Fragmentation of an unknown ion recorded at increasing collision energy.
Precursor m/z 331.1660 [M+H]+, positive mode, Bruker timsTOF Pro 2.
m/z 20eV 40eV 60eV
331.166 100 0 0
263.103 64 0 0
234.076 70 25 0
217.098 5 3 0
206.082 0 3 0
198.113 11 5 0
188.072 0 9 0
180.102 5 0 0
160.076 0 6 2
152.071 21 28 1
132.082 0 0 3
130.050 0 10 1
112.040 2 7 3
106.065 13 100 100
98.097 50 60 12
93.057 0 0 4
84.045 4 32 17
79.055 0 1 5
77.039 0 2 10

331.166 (C18H23N2O4+) is most intense at low collision energy but is overtaken by 106.065 (C7H8N+) at high collision energy.
fragments: 263.103 C13H15N2O4+; 234.076 C12H12NO4+; 152.071 C8H10NO2+; 106.065 C7H8N+; 98.097 C6H12N+; 84.045 C4H6NO+; 77.039 C6H5+
formula: C18H22N2O4
smiles: O=C(O)CN(C(=O)C1CC(=O)N(C2CCCC2)C1)c1ccccc1
